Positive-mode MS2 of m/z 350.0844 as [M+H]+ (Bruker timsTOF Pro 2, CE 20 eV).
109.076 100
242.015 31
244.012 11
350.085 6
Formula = C15H16ClN5OS
Fragments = 242.015 C9H9ClN3OS+; 109.076 C6H9N2+
Rdbe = 10
Groups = methoxy; thioether; benzene ring; pyrazole; aryl chloride
Smiles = COc1ccc(Cl)cc1-c1nnc(SCCc2ccnn2C)[nH]1
